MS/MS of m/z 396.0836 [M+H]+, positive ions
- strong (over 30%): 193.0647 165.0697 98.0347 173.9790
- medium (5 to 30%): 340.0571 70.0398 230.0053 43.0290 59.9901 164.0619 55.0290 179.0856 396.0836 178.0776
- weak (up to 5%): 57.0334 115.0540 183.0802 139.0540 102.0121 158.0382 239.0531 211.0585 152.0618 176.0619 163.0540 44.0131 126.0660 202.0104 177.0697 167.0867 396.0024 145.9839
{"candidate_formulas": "C20H17N3O2S2 (+0.3 ppm), C12H19ClN5O6P (+0.4 ppm), C17H18FN3O3S2 (-2.6 ppm), C17H15F6NOS (-3.9 ppm); 91 CHNOPSFCl formulas within 5 ppm", "formula": "C20H17N3O2S2", "fragments": "340.0571 C17H14N3OS2+; 230.0053 C7H8N3O2S2+; 193.0647 C14H9O+; 179.0856 C14H11+; 178.0776 C14H10+; 173.9790 C4H4N3OS2+; 165.0697 C13H9+; 164.0619 C13H8+", "smiles": "CCC(=O)Nc1nnc(SCC(=O)c2ccc3c(c2)Cc2ccccc2-3)s1", "instrument": "Orbitrap ID-X, MSn scans merged into one pseudo-MS2", "collision_energy": "merged NCE 20/30/40/60"}
